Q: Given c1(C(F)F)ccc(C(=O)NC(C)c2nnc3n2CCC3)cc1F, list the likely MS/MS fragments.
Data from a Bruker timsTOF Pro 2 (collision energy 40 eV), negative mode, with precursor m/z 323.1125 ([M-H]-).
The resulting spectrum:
abundant (over 30%): 125.0210 145.0277 | less abundant (5 to 30%): 105.0148 | low abundance (up to 5%): 85.0090 108.0568 214.0492 280.0577
Collision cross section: 175.1
